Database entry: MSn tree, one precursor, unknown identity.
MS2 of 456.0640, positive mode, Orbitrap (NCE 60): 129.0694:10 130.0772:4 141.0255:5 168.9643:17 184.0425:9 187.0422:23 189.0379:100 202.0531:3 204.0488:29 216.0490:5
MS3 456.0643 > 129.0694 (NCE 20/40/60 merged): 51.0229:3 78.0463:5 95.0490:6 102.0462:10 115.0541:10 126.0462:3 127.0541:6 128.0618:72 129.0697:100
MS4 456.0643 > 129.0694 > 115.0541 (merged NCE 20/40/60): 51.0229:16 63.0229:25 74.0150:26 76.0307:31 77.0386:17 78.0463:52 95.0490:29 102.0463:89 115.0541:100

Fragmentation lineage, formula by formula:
C18H18BrF3N5O+ -(C8H9BrF3N5O)-> C10H9+ -(CH2)-> C9H7+
Q: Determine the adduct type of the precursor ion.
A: [M+H]+
Q: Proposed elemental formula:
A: C18H17BrF3N5O
Q: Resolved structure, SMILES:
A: FC(F)(F)c1nnc2ccc(NCC3(c4cccc(Br)c4)CCOCC3)nn12
